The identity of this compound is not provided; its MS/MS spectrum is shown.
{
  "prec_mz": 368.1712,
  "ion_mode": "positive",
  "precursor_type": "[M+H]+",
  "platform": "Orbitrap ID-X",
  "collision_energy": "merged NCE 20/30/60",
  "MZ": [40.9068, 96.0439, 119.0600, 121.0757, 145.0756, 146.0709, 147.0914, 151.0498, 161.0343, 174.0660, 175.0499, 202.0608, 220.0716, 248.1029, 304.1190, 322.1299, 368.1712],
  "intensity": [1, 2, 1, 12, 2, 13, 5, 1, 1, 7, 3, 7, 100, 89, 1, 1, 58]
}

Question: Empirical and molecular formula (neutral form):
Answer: C19H21N5O3
Question: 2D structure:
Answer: CCOC(=O)c1c(C)oc2ncnc(N3CCN(c4ccccn4)CC3)c12
Question: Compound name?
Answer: ETHYL 6-METHYL-4-[4-(PYRIDIN-2-YL)PIPERAZIN-1-YL]FURO[2,3-D]PYRIMIDINE-5-CARBOXYLATE
